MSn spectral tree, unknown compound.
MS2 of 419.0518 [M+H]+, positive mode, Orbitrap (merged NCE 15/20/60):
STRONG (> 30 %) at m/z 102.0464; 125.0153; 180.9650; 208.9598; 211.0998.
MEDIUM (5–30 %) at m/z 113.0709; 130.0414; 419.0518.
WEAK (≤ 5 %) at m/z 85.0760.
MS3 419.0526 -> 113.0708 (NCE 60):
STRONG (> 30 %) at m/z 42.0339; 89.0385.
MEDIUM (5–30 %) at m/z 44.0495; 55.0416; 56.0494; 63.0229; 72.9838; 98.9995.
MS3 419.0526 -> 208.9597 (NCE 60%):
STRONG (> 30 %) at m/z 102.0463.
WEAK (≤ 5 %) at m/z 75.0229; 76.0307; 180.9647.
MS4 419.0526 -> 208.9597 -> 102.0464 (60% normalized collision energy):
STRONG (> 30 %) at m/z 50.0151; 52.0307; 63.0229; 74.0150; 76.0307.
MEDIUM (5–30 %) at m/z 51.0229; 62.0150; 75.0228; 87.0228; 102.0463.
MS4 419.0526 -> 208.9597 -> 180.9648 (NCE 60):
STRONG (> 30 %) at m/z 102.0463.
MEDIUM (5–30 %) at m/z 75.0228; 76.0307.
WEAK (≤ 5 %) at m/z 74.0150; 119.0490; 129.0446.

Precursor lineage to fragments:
C20H21BrClN2O+ -(C15H12BrCl)-> C5H9N2O+
C20H21BrClN2O+ -(C11H15ClN2)-> C9H6BrO+ -(CBrO)-> C8H6+
C20H21BrClN2O+ -(C11H15ClN2)-> C9H6BrO+ -(CO)-> C8H6Br+
1. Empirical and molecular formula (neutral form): C20H20BrClN2O
2. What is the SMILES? O=C(C=Cc1ccc(Br)cc1)N1CCN(Cc2ccc(Cl)cc2)CC1
